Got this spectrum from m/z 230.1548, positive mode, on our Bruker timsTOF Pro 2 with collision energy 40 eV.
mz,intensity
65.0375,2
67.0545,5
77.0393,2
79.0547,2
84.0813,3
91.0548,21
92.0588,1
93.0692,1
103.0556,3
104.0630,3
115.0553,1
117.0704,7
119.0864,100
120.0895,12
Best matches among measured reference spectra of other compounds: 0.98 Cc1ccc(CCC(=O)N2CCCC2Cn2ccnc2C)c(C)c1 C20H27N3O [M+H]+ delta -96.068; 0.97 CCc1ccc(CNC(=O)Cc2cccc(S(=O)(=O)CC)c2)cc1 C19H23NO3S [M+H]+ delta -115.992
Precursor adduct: [M+H-NH3]+
Candidate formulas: C12H23FN2O2 (-1.2 ppm), C13H27O2P (-3.2 ppm), C15H22N2O (+3.5 ppm), C14H27ClO (-3.9 ppm); 5 CHNOPSFCl formulas within 10 ppm
Best-fit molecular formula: C15H22N2O
Major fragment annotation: 119.0864 C9H11+, 117.0704 C9H9+, 103.0556 C8H7+, 91.0548 C7H7+, 67.0545 C5H7+
SMILES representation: Cc1ccc(C)c(CC(=O)NCC(N)C2CC2)c1
What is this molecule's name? N-(2-amino-2-cyclopropylethyl)-2-(2,5-dimethylphenyl)acetamide
